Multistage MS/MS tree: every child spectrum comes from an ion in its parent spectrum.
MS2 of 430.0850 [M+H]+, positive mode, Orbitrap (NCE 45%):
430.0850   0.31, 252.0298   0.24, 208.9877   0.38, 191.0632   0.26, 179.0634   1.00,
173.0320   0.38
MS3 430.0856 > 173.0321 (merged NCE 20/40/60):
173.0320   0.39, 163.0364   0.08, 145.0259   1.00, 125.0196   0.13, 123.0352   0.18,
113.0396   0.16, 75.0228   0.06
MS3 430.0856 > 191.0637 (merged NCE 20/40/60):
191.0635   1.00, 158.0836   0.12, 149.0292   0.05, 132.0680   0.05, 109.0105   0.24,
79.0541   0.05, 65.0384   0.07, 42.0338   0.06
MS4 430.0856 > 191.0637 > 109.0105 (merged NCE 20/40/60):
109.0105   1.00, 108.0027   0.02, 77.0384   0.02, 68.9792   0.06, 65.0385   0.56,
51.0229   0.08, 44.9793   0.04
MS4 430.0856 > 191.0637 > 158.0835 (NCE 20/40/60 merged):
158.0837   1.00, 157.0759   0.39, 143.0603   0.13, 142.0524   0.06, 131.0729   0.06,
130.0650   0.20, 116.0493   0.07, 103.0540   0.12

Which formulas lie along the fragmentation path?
C18H19F3N3O2S2+ -(C8H8F3NO2S)-> C10H11N2S+ -(HS)-> C10H10N2+
What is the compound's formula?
C18H18F3N3O2S2
SMILES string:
c1cc(-c2c(C)nn(CCNS(=O)(=O)c3cccc(C(F)(F)F)c3)c2C)cs1
